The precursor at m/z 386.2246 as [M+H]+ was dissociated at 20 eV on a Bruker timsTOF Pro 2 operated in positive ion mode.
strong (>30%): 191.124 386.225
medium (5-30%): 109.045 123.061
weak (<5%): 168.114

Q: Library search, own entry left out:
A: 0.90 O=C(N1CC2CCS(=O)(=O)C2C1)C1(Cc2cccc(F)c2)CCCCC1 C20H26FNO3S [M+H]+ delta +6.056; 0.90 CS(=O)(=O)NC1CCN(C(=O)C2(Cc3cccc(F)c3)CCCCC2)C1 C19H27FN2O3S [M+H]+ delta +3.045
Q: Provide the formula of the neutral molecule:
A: C22H28FN3O2
Q: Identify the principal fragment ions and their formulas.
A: 191.124 C13H16F+; 123.061 C8H8F+; 109.045 C7H6F+
Q: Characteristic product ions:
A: 109.045 = fluorobenzyl
Q: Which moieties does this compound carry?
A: amide; benzene ring; morpholine; pyrazole; aryl fluoride
Q: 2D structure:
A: O=C(N1CCOC(Cn2cccn2)C1)C1(Cc2cccc(F)c2)CCCCC1
Q: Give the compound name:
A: 4-{1-[(3-fluorophenyl)methyl]cyclohexanecarbonyl}-2-[(1H-pyrazol-1-yl)methyl]morpholine
